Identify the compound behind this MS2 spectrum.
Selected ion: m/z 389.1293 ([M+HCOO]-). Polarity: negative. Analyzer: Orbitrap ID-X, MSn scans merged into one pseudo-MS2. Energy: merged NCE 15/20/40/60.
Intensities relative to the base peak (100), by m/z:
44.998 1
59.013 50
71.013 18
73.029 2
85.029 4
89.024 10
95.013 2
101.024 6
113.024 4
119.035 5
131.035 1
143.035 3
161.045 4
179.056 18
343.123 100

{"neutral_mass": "344.1319", "neutral_losses": "CH2O2 (formic acid from the adduct) to 343.123", "formula": "C12H24O11", "smiles": "OCC(O)C(O)C(OC1OC(CO)C(O)C(O)C1O)C(O)CO", "reported_from": "Helianthus annuus"}
